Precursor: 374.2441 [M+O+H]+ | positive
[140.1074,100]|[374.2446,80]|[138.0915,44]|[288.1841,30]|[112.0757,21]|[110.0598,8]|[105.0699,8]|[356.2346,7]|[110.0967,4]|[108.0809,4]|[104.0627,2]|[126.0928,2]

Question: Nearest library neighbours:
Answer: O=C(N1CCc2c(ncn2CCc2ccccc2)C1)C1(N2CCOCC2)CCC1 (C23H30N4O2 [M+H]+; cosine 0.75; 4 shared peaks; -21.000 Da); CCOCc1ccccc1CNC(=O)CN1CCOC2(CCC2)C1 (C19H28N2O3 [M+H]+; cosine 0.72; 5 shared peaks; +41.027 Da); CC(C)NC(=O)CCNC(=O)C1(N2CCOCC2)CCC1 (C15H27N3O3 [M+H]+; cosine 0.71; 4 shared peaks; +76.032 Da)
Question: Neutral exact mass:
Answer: 357.2416
Question: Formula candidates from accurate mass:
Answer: C13H33ClFN7O (0.0 ppm), C21H31N3O2 (+0.8 ppm), C16H34F3N3S (-1.8 ppm), C18H35ClF3N (+2.5 ppm), C16H29F2N7 (-9.4 ppm); 21 CHNOPSFCl formulas within 10 ppm
Question: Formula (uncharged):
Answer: C21H31N3O2
Question: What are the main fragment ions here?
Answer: 288.1841 C17H24N2O2+, 140.1074 C8H14NO+, 138.0915 C8H12NO+, 112.0757 C6H10NO+, 110.0598 C6H8NO+
Question: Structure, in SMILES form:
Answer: N(Cc1cccc(CN2CCCC2)c1)C(=O)C1(N2CCOCC2)CCC1
Question: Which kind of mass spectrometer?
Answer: Bruker timsTOF Pro 2
Question: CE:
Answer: 20/40/60 eV combined
Question: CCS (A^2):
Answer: 187.8
